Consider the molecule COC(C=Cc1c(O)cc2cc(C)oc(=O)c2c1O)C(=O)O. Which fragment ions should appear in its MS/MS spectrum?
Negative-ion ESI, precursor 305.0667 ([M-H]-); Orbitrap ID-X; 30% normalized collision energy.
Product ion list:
201.0553:82 "C12H9O3-"
217.0500:76 "C12H9O4-"
229.0499:1000 "C13H9O4-"
231.0655:80 "C13H11O4-"
261.0757:193 "C14H13O5-"
